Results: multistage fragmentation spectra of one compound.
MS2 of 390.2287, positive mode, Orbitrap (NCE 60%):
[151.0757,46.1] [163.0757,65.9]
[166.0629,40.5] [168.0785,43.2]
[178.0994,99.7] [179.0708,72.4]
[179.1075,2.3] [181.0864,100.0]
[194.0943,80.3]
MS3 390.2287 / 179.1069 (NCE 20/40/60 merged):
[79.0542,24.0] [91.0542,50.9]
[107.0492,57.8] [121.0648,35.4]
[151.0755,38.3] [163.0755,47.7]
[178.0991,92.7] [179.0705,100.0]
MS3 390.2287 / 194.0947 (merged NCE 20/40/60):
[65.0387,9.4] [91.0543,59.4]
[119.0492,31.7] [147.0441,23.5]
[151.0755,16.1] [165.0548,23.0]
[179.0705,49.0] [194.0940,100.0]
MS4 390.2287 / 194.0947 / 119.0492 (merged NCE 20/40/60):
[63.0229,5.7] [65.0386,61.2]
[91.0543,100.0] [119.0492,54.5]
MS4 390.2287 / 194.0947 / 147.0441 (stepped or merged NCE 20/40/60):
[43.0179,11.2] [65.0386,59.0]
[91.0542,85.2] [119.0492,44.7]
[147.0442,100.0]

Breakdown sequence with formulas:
C22H32NO5+, minus C11H17NO3 gives C11H15O2+
C22H32NO5+, minus C11H18NO2 gives C11H14O3+, minus C3H7O2 gives C8H7O+
C22H32NO5+, minus C11H18NO2 gives C11H14O3+, minus C2H7O gives C9H7O2+
State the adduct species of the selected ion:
[M+NH4]+
Which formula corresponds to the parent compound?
C22H28O5
State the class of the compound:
Benzenoids > Benzene and substituted derivatives > Phenylpropanes
What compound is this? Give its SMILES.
C=CCc1ccc(OC(C)Cc2cc(OC)c(OC)c(OC)c2)c(OC)c1
